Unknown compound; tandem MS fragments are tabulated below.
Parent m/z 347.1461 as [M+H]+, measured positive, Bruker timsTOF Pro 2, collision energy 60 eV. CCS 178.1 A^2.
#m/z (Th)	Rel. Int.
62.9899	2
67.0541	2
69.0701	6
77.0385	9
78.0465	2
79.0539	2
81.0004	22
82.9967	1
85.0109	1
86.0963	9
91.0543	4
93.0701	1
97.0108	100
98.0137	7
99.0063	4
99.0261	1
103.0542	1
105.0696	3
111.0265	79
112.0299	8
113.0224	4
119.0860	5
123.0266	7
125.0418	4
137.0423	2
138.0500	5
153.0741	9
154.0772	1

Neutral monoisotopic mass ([M+H]+): 347.1461 - 1.0073 = 346.1388 Da
Within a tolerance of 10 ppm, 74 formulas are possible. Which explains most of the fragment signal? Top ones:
C13H20F2N6OS +0.3 ppm, 85%
C15H26N2O3S2 +1.0 ppm, 93%
C10H21F3N6O2S -3.1 ppm, 88%
C20H23FO2S -4.2 ppm, 87%
C11H25F2N4O2PS -4.5 ppm, 88%
Most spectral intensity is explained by C15H26N2O3S2; it sits at +1.0 ppm with RDBE 4.
Peak-by-peak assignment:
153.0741 C9H13S+, loss of C6H14N2O3S
138.0500 C8H10S+, loss of C7H17N2O3S
97.0108 C5H5S+, loss of C10H22N2O3S
86.0963 C5H12N+, loss of C10H15NO3S2
81.0004 CH5O2S+, loss of C14H22N2OS
69.0701 C5H9+, loss of C10H18N2O3S2
Substructures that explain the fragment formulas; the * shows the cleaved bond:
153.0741 *C(c1cccs1)C(C)(C)C
97.0108 *C(*)c1cccs1
86.0963 *NC(*)C(C)(C)C
81.0004 *S(C)(=O)=O
Compound: CC(CCS(C)(=O)=O)NC(=O)NC(c1cccs1)C(C)(C)C; Formula: C15H26N2O3S2
